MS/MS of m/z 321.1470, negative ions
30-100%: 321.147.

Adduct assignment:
[M-H]-
Monoisotopic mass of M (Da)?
322.1542
Formulas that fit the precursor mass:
C17H18N6O (+0.2 ppm), C14H27O6P (-0.8 ppm), C16H22F4O2 (-4.1 ppm); 20 CHNOPSFCl formulas within 5 ppm
Formula:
C17H18N6O
What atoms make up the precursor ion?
C17H17N6O-
Which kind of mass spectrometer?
Orbitrap ID-X
Which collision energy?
NCE 20%
